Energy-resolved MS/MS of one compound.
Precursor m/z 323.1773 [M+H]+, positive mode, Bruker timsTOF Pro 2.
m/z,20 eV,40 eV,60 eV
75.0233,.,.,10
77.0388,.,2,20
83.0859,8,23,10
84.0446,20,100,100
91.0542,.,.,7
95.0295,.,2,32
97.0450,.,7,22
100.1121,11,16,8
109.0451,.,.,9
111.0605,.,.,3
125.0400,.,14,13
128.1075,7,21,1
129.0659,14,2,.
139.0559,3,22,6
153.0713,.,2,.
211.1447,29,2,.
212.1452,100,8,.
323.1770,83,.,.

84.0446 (C4H6NO+) becomes the base peak at high energy, while 212.1452 (C12H19FNO+) holds that role at low energy.
Question: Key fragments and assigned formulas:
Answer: 212.1452 C12H19FNO+, 139.0559 C8H8FO+, 129.0659 C5H9N2O2+, 128.1075 C7H14NO+, 125.0400 C7H6FO+, 100.1121 C6H14N+, 97.0450 C6H6F+, 95.0295 C6H4F+
Question: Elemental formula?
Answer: C17H23FN2O3
Question: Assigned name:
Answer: N-[1-(2-fluorophenoxy)-3,3-dimethylbutan-2-yl]-5-oxopyrrolidine-2-carboxamide
Question: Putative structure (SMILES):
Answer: CC(C)(C)C(COc1ccccc1F)NC(=O)C1CCC(=O)N1
